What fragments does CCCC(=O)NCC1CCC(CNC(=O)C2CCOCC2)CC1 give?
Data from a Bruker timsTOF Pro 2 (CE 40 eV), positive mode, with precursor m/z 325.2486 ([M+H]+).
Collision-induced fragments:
minor [≤ 5 %]:
67.0551 [C5H7+]
moderate [5–30 %]:
196.1709 [C12H22NO+], 143.1552 [C8H19N2+], 88.0763 [C4H10NO+], 213.1978 [C12H25N2O+], 238.1815 [C14H24NO2+], 255.2070 [C14H27N2O2+], 113.0606 [C6H9O2+], 100.0759 [C5H10NO+]
major [> 30 %]:
126.1288 [C8H16N+], 109.1019 [C8H13+], 85.0653 [C5H9O+]
CCS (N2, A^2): 185.9
